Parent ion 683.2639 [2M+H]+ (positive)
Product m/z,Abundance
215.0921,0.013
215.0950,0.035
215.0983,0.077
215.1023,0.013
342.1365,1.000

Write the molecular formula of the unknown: C17H16FN5O2. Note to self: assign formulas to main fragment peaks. 342.1365 C17H17FN5O2+; 215.0983 C13H12FN2+. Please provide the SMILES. COC(=O)c1ncn(Cc2nn(-c3ccc(F)cc3)c3c2CCC3)n1. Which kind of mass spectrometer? Bruker timsTOF Pro 2. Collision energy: 20 eV. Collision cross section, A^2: 262.2.
